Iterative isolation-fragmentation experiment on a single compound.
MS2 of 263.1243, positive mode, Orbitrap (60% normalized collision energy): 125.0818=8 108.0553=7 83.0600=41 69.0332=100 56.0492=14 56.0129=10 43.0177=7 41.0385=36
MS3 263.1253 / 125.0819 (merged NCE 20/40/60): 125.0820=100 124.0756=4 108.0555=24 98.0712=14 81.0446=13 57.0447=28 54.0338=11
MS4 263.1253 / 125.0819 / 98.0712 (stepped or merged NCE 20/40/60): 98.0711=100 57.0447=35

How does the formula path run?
C11H15N6O2+, minus C6H6N2O2 gives C5H9N4+, minus CHN gives C4H8N3+
Precursor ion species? [M+H]+. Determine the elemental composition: C11H14N6O2. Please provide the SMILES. Cc1nc(Cn2nnc(NC(=O)C3CC3)c2C)no1.
